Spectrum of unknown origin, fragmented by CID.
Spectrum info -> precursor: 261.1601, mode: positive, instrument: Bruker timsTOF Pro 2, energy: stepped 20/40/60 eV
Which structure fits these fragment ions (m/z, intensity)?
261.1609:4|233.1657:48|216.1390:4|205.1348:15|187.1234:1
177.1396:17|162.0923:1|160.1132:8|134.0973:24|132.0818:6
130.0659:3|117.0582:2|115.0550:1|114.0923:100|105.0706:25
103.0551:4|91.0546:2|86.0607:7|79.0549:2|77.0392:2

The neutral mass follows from [M+H]+ as 261.1601 - 1.0073 = 260.1528 Da.
Considering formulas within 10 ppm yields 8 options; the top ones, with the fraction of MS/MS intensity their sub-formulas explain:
C8H20N8S -1.3 ppm, 11%
C15H20N2O2 +1.3 ppm, 100%
C12H21FN2O3 -3.1 ppm, 40%
C10H21ClN6 +4.6 ppm, 7%
C8H17FN8O +7.3 ppm, 99%
Parsimony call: C15H20N2O2 (+1.3 ppm, RDBE 7) beats C8H17FN8O, which covers the fragments equally but needs more heteroatom kinds.
Sub-formulas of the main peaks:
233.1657 C14H21N2O+, loss of carbon monoxide (CO)
205.1348 C12H17N2O+, loss of C3H4O
177.1396 C11H17N2+, loss of C4H4O2
160.1132 C11H14N+, loss of C4H7NO2
134.0973 C9H12N+, loss of C6H9NO2
132.0818 C9H10N+, loss of C6H11NO2
114.0923 C6H12NO+, loss of C9H9NO
105.0706 C8H9+, loss of C7H12N2O2
86.0607 C4H8NO+, loss of C11H13NO
Fragmentation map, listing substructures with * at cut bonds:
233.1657 *NCCCN(C(=O)CC)C(*)Cc1ccccc1
205.1348 *N1CCCNC(=O)C1Cc1ccccc1
114.0923 *CCCN(*)C(=O)CC
105.0706 *C(*)Cc1ccccc1
Identified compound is 3-benzyl-4-propanoyl-1,4-diazepan-2-one; C15H20N2O2; CCC(=O)N1CCCNC(=O)C1Cc1ccccc1
